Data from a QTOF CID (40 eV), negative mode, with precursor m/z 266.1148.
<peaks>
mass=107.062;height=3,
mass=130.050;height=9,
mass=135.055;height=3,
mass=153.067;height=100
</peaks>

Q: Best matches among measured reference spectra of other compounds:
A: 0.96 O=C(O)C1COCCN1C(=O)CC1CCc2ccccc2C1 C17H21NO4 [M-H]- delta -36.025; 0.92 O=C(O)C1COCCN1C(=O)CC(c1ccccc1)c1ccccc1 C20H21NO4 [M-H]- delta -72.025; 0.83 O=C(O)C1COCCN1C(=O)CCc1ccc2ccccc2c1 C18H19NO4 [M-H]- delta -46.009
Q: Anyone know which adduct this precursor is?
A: [M-H]-
Q: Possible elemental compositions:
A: C12H17N3O4 (+0.6 ppm), C9H18FN3O5 (-3.6 ppm), C13H13N7 (-4.4 ppm); 16 CHNOPSFCl formulas within 10 ppm
Q: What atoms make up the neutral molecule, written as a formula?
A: C12H17N3O4
Q: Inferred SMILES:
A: Cn1cc(CCC(=O)N2CCOCC2C(=O)O)cn1
Q: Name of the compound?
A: 4-[3-(1-methyl-1H-pyrazol-4-yl)propanoyl]morpholine-3-carboxylic acid
